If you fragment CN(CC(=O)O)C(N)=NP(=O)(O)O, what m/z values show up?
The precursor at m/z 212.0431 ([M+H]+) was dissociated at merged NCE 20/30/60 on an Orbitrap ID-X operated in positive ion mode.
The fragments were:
mass_to_charge <- c(43.029, 44.013, 44.049, 87.055, 90.055, 98.000, 98.984, 114.066, 122.995, 123.979, 167.021, 194.033, 195.016, 212.044)
ab <- c(18, 6, 100, 4, 78, 3, 5, 55, 19, 22, 3, 5, 10, 26)
label <- c("CH3N2+", "CH2NO+", "C2H6N+", "C3H7N2O+", "C3H8NO2+", NA, NA, "C4H8N3O+", "CH4N2O3P+", NA, "C3H8N2O4P+", "C4H9N3O4P+", "C4H8N2O5P+", "C4H11N3O5P+")
